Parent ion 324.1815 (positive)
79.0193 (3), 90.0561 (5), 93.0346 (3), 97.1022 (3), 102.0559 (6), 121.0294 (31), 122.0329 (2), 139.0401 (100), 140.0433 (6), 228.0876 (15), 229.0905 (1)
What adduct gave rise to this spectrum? [M+H]+. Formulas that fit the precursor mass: C10H22F5N5O (-0.7 ppm), C17H25NO5 (+2.9 ppm), C12H26ClN5O3 (+5.6 ppm), C10H22FN7O4 (+7.7 ppm); 20 CHNOPSFCl formulas within 10 ppm. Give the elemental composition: C17H25NO5. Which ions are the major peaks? 228.0876 C10H14NO5+, 139.0401 C7H7O3+, 121.0294 C7H5O2+. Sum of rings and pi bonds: 6. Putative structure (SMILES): Cc1oc(CN(C)C(=O)COC2CCCC(C)C2)cc1C(=O)O. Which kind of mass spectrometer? Bruker timsTOF Pro 2. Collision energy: stepped 20/40/60 eV. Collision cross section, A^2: 186.0.
